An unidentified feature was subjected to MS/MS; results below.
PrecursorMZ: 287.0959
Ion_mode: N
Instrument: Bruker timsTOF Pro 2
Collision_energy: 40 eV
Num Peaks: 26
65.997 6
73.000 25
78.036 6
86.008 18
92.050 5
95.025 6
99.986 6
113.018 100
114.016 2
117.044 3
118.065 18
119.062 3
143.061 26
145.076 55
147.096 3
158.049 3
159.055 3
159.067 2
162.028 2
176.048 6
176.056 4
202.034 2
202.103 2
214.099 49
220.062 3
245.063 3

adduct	[M-H]-
formula	C14H16N4OS
groups	amide; pyridine
smiles	Cc1nnc(CC(=O)NCC2(c3ccncc3)CC2)s1
name	2-(5-methyl-1,3,4-thiadiazol-2-yl)-N-{[1-(pyridin-4-yl)cyclopropyl]methyl}acetamide
